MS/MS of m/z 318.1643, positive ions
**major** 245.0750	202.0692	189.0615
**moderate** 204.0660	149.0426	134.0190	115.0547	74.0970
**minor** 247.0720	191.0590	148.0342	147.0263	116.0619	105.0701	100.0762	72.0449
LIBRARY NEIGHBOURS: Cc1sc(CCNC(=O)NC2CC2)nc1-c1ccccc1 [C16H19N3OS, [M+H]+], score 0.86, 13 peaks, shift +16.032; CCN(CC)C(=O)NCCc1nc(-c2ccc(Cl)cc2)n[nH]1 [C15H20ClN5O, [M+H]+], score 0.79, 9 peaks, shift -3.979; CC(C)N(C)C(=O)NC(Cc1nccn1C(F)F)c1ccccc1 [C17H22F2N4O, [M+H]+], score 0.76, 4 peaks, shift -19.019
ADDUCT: [M+H]+
NEUTRAL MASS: 317.1562
FORMULA: C17H23N3OS
PRECURSOR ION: C17H24N3OS+
FRAGMENTS: 245.0750 C13H13N2OS+, 202.0692 C12H12NS+, 189.0615 C11H11NS+
GROUPS: urea, benzene ring, thiazole
SMILES: CCN(CC)C(=O)NCCc1nc(-c2ccccc2)c(C)s1
INSTRUMENT: Bruker timsTOF Pro 2
COLLISION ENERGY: 40 eV
CCS: 175.1
